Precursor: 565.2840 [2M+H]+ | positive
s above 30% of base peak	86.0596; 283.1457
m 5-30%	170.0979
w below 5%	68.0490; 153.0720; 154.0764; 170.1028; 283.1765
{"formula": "C14H19FN2O3", "fragments": "283.1457 C14H20FN2O3+, 170.0979 C9H13FNO+, 86.0596 C4H8NO+", "smiles": "COc1ccc(CCNC(=O)C2CC(O)CN2)cc1F", "instrument": "Bruker timsTOF Pro 2", "collision_energy": "40 eV", "ccs": "217.3"}
